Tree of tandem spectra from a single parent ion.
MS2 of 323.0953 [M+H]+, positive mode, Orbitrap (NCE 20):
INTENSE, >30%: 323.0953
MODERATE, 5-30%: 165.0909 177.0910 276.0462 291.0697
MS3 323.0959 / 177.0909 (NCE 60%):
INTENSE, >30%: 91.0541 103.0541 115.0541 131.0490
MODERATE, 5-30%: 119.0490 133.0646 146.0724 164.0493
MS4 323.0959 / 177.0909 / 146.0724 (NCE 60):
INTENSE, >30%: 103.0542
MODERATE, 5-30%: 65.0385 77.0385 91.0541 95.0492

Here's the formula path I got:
C16H17ClFN2O2+, minus C5H4ClFN2 gives C11H13O2+, minus CH3O gives C10H10O+
- Which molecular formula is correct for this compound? C16H16ClFN2O2
- Give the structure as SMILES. c12cc(OC)c(OC)cc1CCN(c1ncc(Cl)cc1F)C2
- Identified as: 2-(5-chloro-3-fluoropyridin-2-yl)-6,7-dimethoxy-1,2,3,4-tetrahydroisoquinoline
